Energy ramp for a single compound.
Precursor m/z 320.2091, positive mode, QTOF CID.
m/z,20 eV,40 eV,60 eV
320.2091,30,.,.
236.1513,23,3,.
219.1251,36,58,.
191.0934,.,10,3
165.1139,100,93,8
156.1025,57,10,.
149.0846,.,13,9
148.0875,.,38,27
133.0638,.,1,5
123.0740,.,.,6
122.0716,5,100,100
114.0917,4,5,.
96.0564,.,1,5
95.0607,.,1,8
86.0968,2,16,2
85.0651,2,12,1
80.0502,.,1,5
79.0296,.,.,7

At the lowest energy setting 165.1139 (C8H13N4+) is the base peak; at the highest, 122.0716 (C6H8N3+) is.
Question: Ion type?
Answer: [M+H]+
Question: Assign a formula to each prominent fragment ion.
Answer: 236.1513 C11H18N5O+; 219.1251 C11H15N4O+; 191.0934 C9H11N4O+; 165.1139 C8H13N4+; 156.1025 C8H14NO2+; 148.0875 C8H10N3+; 122.0716 C6H8N3+; 86.0968 C5H12N+
Question: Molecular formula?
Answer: C16H25N5O2
Question: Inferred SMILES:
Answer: CCC(C)C(=O)NCCC(=O)N1CCN(c2ncccn2)CC1
